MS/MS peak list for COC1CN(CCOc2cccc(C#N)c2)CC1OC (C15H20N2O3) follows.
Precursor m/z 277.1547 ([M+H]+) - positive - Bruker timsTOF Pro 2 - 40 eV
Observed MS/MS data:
	71.050, 8 C4H7O+
	78.035, 15 C5H4N+
	80.050, 13 C5H6N+
	82.066, 20 C5H8N+
	91.055, 12 C7H7+
	92.050, 6 C6H6N+
	93.057, 14 C6H7N+
	94.066, 100 C6H8N+
	96.081, 27 C6H10N+
	100.076, 6 C5H10NO+
	102.033, 10 C7H4N+
	116.049, 6 C8H6N+
	117.058, 8 C8H7N+
	118.066, 18 C8H8N+
	146.061, 13 C9H8NO+
	213.103, 19 C13H13N2O+
Collision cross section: 168.7
